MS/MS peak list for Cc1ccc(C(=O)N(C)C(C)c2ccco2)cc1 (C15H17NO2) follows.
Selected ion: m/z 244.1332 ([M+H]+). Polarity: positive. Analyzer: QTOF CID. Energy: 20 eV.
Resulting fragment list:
67.054[0.03] C5H7+
91.054[0.02] C7H7+
93.070[0.04] C7H9+
95.050[1.00] C6H7O+
119.049[0.47] C8H7O+
150.092[0.79] C9H12NO+
244.134[0.17] C15H18NO2+
